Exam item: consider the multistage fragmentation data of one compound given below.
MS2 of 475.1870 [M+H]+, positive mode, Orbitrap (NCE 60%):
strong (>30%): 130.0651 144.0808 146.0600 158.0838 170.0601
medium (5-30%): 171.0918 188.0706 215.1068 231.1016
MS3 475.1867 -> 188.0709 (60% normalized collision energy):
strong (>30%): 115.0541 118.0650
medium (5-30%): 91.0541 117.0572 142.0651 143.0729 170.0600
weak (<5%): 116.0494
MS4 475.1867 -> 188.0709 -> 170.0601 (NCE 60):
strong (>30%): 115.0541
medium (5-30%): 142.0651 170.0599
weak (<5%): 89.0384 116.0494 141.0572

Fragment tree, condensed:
C27H27N2O6+ -(C16H17NO4)-> C11H10NO2+ -(H2O)-> C11H8NO+
FORMULA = C27H26N2O6
SMILES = [nH]1cc(CC(NC(=O)COc2ccc3c4c(c(=O)oc3c2C)CCCC4)C(=O)O)c2ccccc12
NAME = EiM07-17243
